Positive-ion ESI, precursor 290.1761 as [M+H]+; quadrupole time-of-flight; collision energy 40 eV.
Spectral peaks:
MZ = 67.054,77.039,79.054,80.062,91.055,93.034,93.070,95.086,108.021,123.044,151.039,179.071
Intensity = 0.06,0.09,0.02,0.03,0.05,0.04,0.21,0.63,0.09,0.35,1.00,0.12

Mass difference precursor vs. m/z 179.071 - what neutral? C7H13N. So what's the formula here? C17H23NO3. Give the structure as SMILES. CCOc1ccc(C(=O)NC(C2CC2)C2CC2)cc1OC.
